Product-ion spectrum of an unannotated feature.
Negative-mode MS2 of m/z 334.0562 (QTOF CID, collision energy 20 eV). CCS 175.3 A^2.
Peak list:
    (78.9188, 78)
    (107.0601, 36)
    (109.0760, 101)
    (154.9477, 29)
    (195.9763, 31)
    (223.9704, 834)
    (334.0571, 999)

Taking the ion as [M-H]-, the neutral mass is 334.0562 + 1.0073 = 335.0635 Da.
The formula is C15H18BrN3O (+0.5 ppm, RDBE 8).
Product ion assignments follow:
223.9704 C9H7BrNO-, loss of C6H10N2
195.9763 C8H7BrN-, loss of C7H10N2O
109.0760 C6H9N2-, loss of C9H8BrNO
107.0601 C6H7N2-, loss of C9H10BrNO
78.9188 Br-, loss of C15H17N3O; bromide
What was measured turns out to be CC(NC(=O)N1CCC(C#N)CC1)c1ccc(Br)cc1, i.e. C15H18BrN3O.
